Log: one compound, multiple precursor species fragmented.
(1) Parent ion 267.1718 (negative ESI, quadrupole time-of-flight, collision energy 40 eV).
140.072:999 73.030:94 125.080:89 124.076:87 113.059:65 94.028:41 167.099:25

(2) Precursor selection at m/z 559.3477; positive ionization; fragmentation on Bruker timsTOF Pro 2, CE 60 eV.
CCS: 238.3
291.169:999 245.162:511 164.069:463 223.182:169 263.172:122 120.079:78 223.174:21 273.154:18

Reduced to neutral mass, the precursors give 268.1791 from 267.1718 as [M-H]-; 268.1792 from 559.3477 as [2M+Na]+.
1. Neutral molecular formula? C14H24N2O3
2. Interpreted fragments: from the [2M+Na]+ precursor, 291.169 C14H24N2NaO3+, 245.162 C13H22N2NaO+, 223.182 C13H23N2O+, 164.069 C7H11NNaO2+, 120.079 C6H11NNa+
3. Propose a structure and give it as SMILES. CC1CCN(C(=O)CN2CCCC2(C)C(=O)O)CC1
